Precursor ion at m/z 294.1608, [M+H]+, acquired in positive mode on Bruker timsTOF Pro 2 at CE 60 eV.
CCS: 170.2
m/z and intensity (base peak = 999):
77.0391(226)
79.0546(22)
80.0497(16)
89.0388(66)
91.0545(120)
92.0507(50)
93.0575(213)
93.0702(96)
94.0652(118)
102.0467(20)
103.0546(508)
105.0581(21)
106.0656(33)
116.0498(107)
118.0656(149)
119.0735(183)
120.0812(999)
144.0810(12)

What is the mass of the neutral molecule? 293.1528. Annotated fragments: 120.0812 C8H10N+; 119.0735 C8H9N+; 103.0546 C8H7+; 93.0575 C6H7N+; 77.0391 C6H5+. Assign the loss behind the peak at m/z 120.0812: C10H10N2O. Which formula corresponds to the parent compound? C18H19N3O. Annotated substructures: amide; secondary amine; nitrile; benzene ring. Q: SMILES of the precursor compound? N(CCc1ccc(NC(C)=O)cc1)Cc1cccc(C#N)c1.
